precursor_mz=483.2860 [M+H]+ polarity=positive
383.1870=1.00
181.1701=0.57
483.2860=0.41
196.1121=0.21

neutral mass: 482.2794
formula: C29H34N6O
precursor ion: C29H35N6O+
class: Diphenylethers
smiles: CN1CCN(C2CCC(n3cc(-c4ccc(Oc5ccccc5)cc4)c4c(N)ncnc43)CC2)CC1
instrument: Orbitrap ID-X
collision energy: NCE 20%
